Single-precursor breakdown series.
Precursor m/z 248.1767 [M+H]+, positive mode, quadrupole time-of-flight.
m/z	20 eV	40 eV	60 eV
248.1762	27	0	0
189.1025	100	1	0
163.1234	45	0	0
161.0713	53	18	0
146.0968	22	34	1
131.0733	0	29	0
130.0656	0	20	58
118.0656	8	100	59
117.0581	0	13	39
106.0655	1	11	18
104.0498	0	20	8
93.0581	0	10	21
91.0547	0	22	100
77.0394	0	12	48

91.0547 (C7H7+) becomes the base peak at high energy, while 189.1025 (C11H13N2O+) holds that role at low energy.
Fragments: 189.1025 C11H13N2O+, 163.1234 C10H15N2+, 161.0713 C9H9N2O+, 146.0968 C10H12N+, 131.0733 C9H9N+, 130.0656 C9H8N+, 118.0656 C8H8N+, 117.0581 C8H7N+
Formula: C14H21N3O
Smiles: CCCNC(=O)N1CCC(Nc2ccccc2)C1
Name: 3-(phenylamino)-N-propylpyrrolidine-1-carboxamide
